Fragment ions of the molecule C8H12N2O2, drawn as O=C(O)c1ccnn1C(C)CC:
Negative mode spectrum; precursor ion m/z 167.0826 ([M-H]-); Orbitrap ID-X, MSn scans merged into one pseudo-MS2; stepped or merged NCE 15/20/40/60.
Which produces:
    40.019  3%
    67.030  100%
    96.081  10%
    123.092  9%
    167.082  11%
